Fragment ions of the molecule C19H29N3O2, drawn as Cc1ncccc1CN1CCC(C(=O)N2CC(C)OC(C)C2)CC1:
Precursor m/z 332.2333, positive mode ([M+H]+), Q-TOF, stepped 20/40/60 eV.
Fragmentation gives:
(77.0399,6)  (79.0556,6)  (82.0665,8)  (93.0583,4)  (106.0661,63)  (108.0817,24)  (112.0766,6)  (116.1079,4)  (189.1392,2)  (217.1344,21)
(225.1608,52)  (227.1766,8)  (332.2339,100)
CCS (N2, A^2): 184.8
